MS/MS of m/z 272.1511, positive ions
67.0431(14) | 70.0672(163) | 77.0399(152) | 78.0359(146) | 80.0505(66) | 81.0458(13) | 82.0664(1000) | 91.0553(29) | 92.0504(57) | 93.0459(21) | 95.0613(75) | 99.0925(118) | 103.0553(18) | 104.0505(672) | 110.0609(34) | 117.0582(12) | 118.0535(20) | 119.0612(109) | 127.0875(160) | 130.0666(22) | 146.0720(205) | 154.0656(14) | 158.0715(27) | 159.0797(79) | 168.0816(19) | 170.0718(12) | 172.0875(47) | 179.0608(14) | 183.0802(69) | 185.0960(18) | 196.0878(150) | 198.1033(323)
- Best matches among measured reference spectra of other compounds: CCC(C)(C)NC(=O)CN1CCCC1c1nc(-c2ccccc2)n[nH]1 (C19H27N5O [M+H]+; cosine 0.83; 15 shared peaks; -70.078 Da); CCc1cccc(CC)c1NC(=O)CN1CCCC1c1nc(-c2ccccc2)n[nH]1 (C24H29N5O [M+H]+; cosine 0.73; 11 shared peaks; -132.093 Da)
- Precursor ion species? [M+H]+
- Mass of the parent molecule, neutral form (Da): 271.1433
- Candidate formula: C14H17N5O
- Is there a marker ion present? 77.0399 = phenyl, 70.0672 = pyrrolinium (proline/pyrrolidine immonium)
- Unsaturation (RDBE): 9
- Suggested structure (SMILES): NC(=O)CN1CCCC1c1nc(-c2ccccc2)n[nH]1
- Which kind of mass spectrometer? Bruker timsTOF Pro 2
- CE: 60 eV
- Collision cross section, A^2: 163.8
